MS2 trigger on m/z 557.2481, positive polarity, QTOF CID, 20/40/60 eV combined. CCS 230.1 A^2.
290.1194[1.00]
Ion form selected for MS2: [2M+Na]+. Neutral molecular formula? C14H21NO2S.
